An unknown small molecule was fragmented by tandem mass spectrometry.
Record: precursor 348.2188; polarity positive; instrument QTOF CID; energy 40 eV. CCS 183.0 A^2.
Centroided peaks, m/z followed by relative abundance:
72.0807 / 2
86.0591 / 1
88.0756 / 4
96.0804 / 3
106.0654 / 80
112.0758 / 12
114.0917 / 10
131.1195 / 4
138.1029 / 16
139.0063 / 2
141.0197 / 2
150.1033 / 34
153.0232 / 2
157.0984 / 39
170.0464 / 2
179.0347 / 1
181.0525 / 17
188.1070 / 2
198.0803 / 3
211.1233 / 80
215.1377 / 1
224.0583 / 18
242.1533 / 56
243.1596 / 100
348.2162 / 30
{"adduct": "[M+H]+", "formula": "C21H25N5", "smiles": "C1CCc2nnc(Cc3ccc(NCc4cnccc4C)cc3)n2CC1"}
